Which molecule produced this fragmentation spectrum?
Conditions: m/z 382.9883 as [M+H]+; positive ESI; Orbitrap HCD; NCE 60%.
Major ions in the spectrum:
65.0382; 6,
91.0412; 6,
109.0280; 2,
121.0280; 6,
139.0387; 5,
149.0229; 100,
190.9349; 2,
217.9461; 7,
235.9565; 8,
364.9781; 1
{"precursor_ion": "C14H12IN2O3+", "fragments": "217.9461 C6H5IN+; 149.0229 C8H5O3+; 121.0280 C7H5O2+; 91.0412 C6H5N+; 65.0382 C5H5+", "formula": "C14H11IN2O3", "smiles": "Cc1nc(NC(=O)c2ccc3c(c2)OCO3)ccc1I"}
